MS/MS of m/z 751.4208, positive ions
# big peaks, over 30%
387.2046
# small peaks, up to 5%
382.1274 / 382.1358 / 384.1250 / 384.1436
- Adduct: [2M+Na]+
- Molecule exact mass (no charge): 364.2151
- Anyone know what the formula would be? C23H28N2O2
- Write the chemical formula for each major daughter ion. 387.2046 C23H28N2NaO2+
- MS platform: Bruker timsTOF Pro 2
- Which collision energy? 20 eV
- CCS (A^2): 273.2
